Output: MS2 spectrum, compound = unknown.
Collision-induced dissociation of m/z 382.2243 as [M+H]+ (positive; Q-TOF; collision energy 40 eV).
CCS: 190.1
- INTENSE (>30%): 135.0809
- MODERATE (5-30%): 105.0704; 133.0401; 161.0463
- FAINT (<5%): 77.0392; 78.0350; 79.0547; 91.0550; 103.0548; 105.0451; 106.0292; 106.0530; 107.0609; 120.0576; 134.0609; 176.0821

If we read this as [M+H]+, the neutral should be 382.2243 - 1.0073 = 381.2170 Da.
Neutral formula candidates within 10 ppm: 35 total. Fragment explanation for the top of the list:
C21H27N5O2 +1.4 ppm, 99%
C18H28FN5O3 -1.6 ppm, 100%
C19H32N3O3P -2.9 ppm, 95%
C18H31N5O2S -7.4 ppm, 99%
Rather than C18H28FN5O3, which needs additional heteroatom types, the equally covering C21H27N5O2 is selected (+1.4 ppm, RDBE 11).
Main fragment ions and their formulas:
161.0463 C7H5N4O+, loss of C14H23NO
135.0809 C9H11O+, loss of C12H17N5O
105.0704 C8H9+, loss of C13H19N5O2
103.0548 C8H7+, loss of C13H21N5O2
79.0547 C6H7+, loss of C15H21N5O2
Possible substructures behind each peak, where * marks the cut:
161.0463 *C(=O)c1cnc2c(c1)nnn2C
135.0809 *CCc1ccc(OC)cc1
105.0704 *CCc1ccc(*)cc1
103.0548 *CCc1ccc(*)cc1
Confirmed: COc1ccc(CCN(CC(C)(C)C)C(=O)c2cnc3c(c2)nnn3C)cc1 (C21H27N5O2).
